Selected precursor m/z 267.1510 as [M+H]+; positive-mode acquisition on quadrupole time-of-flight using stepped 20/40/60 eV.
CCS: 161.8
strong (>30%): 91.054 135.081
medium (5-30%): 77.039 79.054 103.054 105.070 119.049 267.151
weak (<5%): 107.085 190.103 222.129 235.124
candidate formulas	C11H20F2N2O3 (-1.8 ppm), C14H19FN2O2 (+2.5 ppm), C9H20ClFN6 (+5.7 ppm), C7H16F2N8O (+8.3 ppm); 12 CHNOPSFCl formulas within 10 ppm
formula	C14H19FN2O2
smiles	COCc1ccc(CN2CC(F)CC2C(N)=O)cc1
